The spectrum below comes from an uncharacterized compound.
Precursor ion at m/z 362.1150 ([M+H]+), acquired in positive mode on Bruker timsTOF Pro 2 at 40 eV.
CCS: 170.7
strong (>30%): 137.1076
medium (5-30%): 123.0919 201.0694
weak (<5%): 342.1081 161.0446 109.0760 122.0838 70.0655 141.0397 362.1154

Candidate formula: C15H18F3N3O2S
Identity: 3,5-diethyl-1-methyl-N-[2-(trifluoromethyl)phenyl]-1H-pyrazole-4-sulfonamide
Write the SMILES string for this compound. n1c(CC)c(S(=O)(=O)Nc2ccccc2C(F)(F)F)c(CC)n1C
